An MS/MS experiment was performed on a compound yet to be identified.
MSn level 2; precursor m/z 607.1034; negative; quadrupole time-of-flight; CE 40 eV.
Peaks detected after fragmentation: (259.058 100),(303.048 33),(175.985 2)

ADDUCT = [2M-H]-
FORMULA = C11H16N2O4S2
SMILES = Cc1nc(C)c(S(=O)(=O)N2CC(C)C(C(=O)O)C2)s1
